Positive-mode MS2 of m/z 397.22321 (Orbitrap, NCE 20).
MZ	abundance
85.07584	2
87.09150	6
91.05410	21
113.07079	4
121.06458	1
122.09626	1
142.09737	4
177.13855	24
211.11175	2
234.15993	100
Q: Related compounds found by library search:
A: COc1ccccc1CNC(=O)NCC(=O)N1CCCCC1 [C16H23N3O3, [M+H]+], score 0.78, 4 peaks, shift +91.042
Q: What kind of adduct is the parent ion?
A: [M+H]+
Q: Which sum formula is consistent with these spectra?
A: C22H28N4O3
Q: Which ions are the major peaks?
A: 234.15993 C13H20N3O+; 177.13855 C11H17N2+; 91.05410 C7H7+
Q: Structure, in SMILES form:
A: COc1cccc(CNC(=O)N2CCN(C(=O)N(C)Cc3ccccc3)CC2)c1
